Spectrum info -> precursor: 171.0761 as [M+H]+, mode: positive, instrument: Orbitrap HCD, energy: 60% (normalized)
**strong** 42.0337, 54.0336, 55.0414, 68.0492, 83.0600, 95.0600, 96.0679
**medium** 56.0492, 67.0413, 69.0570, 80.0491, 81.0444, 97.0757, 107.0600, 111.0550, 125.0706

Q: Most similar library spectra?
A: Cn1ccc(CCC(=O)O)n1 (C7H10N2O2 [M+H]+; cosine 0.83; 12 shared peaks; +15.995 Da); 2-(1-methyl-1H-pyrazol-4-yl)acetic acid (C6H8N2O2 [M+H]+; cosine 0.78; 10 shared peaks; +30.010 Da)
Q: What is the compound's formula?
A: C7H10N2O3
Q: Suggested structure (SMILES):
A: Cn1cc(CC(O)C(=O)O)cn1
